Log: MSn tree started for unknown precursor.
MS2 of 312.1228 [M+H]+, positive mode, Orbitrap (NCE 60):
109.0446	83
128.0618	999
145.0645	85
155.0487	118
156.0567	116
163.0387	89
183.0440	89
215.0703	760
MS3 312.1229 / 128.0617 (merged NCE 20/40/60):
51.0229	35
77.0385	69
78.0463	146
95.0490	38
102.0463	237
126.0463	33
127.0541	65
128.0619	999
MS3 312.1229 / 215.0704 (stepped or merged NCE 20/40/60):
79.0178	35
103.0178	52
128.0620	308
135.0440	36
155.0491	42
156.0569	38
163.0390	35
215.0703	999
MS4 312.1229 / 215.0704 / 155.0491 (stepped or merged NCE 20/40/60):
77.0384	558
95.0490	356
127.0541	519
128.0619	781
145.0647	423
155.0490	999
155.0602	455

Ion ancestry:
C18H18NO4+, minus C8H10NO4 gives C10H8+
C18H18NO4+, minus C5H7NO gives C13H11O3+, minus C2H4O2 gives C11H7O+
FORMULA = C18H17NO4
SMILES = C(=O)(OC)c1ccc(-c2ccc(CNCc3ccco3)o2)cc1
